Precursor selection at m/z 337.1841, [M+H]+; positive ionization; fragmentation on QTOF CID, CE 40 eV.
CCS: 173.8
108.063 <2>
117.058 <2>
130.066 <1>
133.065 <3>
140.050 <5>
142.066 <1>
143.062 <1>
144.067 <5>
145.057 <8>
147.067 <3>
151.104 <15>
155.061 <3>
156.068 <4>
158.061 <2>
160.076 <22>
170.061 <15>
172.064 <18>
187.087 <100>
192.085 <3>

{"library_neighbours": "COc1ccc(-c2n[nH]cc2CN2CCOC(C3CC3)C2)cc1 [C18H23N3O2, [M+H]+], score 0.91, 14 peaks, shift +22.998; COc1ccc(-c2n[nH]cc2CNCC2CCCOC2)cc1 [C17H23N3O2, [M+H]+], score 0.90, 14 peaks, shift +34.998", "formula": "C17H22F2N4O", "precursor_ion": "C17H23F2N4O+", "smiles": "C1CN(Cc2c[nH]nc2-c2ccc(OC)cc2)CCN1CC(F)F"}
